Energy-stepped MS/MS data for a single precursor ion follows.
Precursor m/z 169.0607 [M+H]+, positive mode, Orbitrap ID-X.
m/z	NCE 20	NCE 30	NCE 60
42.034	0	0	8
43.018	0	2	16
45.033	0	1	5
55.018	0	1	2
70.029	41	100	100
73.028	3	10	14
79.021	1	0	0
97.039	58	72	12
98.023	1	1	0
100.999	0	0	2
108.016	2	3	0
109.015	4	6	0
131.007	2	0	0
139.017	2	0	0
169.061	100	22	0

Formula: C7H8N2O3
Assigned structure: O=C(O)CCn1cnccc1=O
What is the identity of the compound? 3-(6-oxo-1,6-dihydropyrimidin-1-yl)propanoic acid
